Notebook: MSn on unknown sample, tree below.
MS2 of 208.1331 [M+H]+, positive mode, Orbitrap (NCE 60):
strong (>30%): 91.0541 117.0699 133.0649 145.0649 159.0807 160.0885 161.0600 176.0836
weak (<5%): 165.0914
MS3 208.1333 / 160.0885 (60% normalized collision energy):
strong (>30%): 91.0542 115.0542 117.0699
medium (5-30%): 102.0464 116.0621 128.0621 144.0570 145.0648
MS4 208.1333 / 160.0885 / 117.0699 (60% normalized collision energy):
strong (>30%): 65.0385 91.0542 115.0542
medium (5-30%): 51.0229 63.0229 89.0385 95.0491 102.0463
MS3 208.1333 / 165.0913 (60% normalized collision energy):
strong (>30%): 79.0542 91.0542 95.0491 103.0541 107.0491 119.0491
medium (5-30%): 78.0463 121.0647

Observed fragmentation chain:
C12H18NO2+, minus CH6NO gives C11H12O+, minus C2H3O gives C9H9+
C12H18NO2+, minus C2H5N gives C10H13O2+
1. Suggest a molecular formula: C12H17NO2
2. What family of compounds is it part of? Organoheterocyclic compounds > Tetrahydroisoquinolines
3. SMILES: COc1cc2c(cc1OC)C(C)NCC2
4. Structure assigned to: Salsolidine
5. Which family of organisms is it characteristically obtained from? Fabaceae
